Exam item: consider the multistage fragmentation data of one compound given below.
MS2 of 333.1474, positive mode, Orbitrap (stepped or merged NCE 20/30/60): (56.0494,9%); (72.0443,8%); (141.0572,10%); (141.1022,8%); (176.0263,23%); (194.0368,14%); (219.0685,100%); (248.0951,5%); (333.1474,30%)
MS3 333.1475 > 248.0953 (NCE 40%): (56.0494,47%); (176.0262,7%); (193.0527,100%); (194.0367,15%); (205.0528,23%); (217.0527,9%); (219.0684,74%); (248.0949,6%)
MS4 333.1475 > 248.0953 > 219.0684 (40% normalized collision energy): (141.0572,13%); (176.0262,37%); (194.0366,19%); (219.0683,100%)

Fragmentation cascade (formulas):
C17H22ClN4O+ -(C4H7NO)-> C13H15ClN3+ -(CH3N)-> C12H12ClN2+
Question: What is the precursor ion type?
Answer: [M+H]+
Question: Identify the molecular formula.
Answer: C17H21ClN4O
Question: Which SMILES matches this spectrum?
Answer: CNC(=O)CN1CCN(c2ccc3ccc(Cl)c(C)c3n2)CC1
